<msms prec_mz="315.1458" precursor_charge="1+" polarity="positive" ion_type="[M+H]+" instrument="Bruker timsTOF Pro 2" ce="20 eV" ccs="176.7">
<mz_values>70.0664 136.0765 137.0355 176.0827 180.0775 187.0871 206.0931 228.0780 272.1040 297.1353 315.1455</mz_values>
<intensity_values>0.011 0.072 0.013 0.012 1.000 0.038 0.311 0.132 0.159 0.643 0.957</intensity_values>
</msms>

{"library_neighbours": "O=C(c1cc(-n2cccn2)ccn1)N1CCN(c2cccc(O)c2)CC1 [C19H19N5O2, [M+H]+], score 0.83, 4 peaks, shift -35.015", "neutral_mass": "314.1379", "formula": "C16H18N4O3", "fragments": "297.1353 C16H17N4O2+; 272.1040 C14H14N3O3+; 206.0931 C10H12N3O2+; 180.0775 C8H10N3O2+; 136.0765 C8H10NO+", "smiles": "COc1cc(C(=O)N2CCN(c3ccccc3O)CC2)ncn1", "name": "2-[4-(6-methoxypyrimidine-4-carbonyl)piperazin-1-yl]phenol"}
